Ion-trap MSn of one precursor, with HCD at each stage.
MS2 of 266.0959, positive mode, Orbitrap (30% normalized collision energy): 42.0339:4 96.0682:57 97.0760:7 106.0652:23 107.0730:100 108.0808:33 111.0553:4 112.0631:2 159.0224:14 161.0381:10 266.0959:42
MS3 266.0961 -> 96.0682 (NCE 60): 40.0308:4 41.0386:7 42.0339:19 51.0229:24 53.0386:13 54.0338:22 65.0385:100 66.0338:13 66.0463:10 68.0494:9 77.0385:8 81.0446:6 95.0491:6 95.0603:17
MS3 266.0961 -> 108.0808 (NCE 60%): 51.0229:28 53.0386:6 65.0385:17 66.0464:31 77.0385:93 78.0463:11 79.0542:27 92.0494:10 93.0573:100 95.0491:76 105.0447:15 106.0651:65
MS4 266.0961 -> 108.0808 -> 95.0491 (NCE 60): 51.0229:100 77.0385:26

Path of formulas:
C12H16N3O2S+ -(C7H8NO2S)-> C5H8N2+
C12H16N3O2S+ -(C5H6N2O2S)-> C7H10N+
Which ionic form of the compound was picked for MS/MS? [M+H]+. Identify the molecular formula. C12H15N3O2S. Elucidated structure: c1(S(=O)(=O)N(C)c2ccccc2)c(C)n[nH]c1C.
